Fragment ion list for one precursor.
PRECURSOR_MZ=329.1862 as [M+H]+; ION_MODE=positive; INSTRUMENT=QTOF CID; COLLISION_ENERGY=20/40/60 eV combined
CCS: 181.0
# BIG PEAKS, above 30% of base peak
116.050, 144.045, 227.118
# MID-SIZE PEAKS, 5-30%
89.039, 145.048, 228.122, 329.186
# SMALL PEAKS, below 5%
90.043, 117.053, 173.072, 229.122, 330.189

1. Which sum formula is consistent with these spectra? C19H24N2O3
2. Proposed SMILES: Cc1ccc(C(=O)N2CCC(OCC3CCCO3)CC2)cc1C#N
3. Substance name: 2-methyl-5-{4-[(oxolan-2-yl)methoxy]piperidine-1-carbonyl}benzonitrile
